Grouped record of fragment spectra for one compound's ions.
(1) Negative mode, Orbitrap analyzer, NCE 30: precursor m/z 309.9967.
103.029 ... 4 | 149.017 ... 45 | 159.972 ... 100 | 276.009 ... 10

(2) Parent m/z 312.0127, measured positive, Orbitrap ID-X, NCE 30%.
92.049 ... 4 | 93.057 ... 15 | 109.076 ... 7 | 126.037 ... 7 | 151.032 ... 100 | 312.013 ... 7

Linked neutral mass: 311.0040 from 309.9967 as [M-H]-; 311.0054 from 312.0127 as [M+H]+
1. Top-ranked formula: C13H11Cl2N3S
2. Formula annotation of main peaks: from the [M-H]- precursor, 276.009 C13H8Cl2N3-, 159.972 C6H4Cl2N-
3. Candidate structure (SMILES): SC(=NCc1cccnc1)Nc1ccc(Cl)c(Cl)c1
